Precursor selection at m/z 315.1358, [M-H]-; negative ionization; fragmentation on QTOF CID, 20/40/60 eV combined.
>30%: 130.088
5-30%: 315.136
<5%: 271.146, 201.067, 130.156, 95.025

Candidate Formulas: C10H17F5N6 (-1.3 ppm), C8H22FN6O4P (+2.1 ppm), C17H20N2O4 (+2.4 ppm), C15H25FN2S2 (-3.9 ppm), C10H25N2O7P (+9.9 ppm); 46 CHNOPSFCl formulas within 10 ppm
Formula: C17H20N2O4
Precursor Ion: C17H19N2O4-
Fragments: 201.067 C11H9N2O2-; 130.088 C6H12NO2-
Smiles: CCCC(C)(NC(=O)Cc1coc(-c2ccccc2)n1)C(=O)O
